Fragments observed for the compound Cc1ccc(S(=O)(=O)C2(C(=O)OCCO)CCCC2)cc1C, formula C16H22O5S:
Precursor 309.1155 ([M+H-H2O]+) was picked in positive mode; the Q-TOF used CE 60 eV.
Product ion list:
m/z;INTENSITY
67.054;0.041
68.026;0.119
85.029;0.022
95.050;0.166
112.053;1.000
139.076;0.250
140.084;0.044
